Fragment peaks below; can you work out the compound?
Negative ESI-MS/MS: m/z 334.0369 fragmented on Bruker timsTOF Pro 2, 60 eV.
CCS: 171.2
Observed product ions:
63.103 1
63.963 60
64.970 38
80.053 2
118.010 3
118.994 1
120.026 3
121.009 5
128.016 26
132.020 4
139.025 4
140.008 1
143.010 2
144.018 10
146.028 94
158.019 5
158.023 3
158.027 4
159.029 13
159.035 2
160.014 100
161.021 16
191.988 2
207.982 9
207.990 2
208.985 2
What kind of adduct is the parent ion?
[M-H]-
Which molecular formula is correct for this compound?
C13H12F3NO4S
Annotated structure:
O=C(O)c1cc(C(F)(F)F)cc(S(=O)(=O)NC2C=CCC2)c1
